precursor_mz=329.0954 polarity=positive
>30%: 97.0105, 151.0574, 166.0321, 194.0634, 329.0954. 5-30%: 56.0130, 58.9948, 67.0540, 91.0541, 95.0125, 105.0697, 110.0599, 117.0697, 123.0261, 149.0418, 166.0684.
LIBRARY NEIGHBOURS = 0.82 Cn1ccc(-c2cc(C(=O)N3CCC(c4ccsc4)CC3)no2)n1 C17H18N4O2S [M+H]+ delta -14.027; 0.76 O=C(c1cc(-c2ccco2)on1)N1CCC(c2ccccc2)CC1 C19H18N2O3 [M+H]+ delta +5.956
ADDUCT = [M+H]+
FORMULA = C17H16N2O3S
FRAGMENTS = 194.0634 C10H12NOS+; 151.0574 C9H11S+; 97.0105 C5H5S+
RDBE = 11
SMILES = C1CC(c2cccs2)CCN1C(=O)c1cc(-c2ccco2)on1
INSTRUMENT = Orbitrap ID-X, MSn scans merged into one pseudo-MS2
COLLISION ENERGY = stepped or merged NCE 20/30/40/60
